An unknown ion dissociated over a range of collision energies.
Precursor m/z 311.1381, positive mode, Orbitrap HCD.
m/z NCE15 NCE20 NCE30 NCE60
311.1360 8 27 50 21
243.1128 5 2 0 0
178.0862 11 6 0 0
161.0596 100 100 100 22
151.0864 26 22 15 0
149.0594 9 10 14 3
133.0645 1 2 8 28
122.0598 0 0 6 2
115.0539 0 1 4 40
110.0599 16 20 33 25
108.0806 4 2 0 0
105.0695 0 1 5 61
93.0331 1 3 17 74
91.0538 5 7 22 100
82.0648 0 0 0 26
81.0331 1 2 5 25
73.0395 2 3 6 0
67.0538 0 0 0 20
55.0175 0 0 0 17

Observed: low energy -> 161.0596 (C10H9O2+) base peak; high energy -> 91.0538 (C7H7+) base peak.
{"adduct": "[M+H]+", "formula": "C18H18N2O3", "smiles": "O=C(NCc1ccccc1)NCC(c1ccco1)c1ccco1", "name": "1-benzyl-3-[2,2-bis(furan-2-yl)ethyl]urea"}
